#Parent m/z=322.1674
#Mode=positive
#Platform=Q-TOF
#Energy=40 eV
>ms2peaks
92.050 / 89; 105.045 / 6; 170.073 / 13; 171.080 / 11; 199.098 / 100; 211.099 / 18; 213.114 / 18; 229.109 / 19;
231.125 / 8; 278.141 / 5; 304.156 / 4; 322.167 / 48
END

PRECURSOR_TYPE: [M+H]+. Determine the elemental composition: C18H19N5O. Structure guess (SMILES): Cc1cc(N(CCO)Cc2cccnc2)nc(-c2ccccn2)n1. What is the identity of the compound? 2-{[6-methyl-2-(pyridin-2-yl)pyrimidin-4-yl][(pyridin-3-yl)methyl]amino}ethan-1-ol.
